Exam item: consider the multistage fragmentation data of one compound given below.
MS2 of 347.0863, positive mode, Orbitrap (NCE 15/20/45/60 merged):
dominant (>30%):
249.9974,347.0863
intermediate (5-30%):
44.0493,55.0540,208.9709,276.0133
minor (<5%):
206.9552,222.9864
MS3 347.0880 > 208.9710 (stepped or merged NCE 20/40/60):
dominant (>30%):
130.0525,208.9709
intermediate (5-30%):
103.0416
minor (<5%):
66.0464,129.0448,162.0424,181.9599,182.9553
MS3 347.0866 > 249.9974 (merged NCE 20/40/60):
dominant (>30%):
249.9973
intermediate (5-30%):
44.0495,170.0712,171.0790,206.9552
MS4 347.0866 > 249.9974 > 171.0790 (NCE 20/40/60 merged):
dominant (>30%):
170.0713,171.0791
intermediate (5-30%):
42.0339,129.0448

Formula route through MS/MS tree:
C16H20BrN4+ -(C8H14N2)-> C8H6BrN2+
C16H20BrN4+ -(C6H11N)-> C10H9BrN3+ -(Br)-> C10H9N3+
What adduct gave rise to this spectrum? [M+H]+. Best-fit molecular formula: C16H19BrN4. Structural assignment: Brc1ccc2ncnc(N3CCN(C4CCC4)CC3)c2c1. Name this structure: 6-bromo-4-(4-cyclobutylpiperazin-1-yl)quinazoline.
